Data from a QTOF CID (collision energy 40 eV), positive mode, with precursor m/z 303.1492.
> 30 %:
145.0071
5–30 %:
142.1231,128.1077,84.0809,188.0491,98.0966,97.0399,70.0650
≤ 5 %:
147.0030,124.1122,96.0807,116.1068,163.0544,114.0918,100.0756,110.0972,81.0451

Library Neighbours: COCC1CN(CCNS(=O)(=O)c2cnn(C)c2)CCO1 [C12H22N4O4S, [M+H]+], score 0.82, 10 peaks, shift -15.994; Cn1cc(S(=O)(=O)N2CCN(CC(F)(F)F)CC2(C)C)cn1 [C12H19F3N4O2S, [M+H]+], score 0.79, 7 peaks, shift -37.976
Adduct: [M+H]+
Candidate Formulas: C12H19F5N2O (+0.6 ppm), C12H22N4O3S (+2.2 ppm), C13H15FN8 (+5.1 ppm), C13H23N2O4P (+7.9 ppm), C7H20F2N8OS (-9.8 ppm); 31 CHNOPSFCl formulas within 10 ppm
Formula: C12H22N4O3S
Precursor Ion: C12H23N4O3S+
Fragments: 188.0491 C6H10N3O2S+, 145.0071 C4H5N2O2S+, 142.1231 C8H16NO+, 128.1077 C7H14NO+, 84.0809 C5H10N+
Smiles: CC1CN(CCNS(=O)(=O)c2cnn(C)c2)CC(C)O1
Name: N-[2-(2,6-dimethylmorpholin-4-yl)ethyl]-1-methyl-1H-pyrazole-4-sulfonamide
